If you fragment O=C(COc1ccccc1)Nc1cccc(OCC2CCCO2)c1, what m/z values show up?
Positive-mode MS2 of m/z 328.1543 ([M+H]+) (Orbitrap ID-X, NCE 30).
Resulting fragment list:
strong (>30%): 85.064 122.060 107.049
medium (5-30%): 67.054 244.097 43.018 57.070 150.055
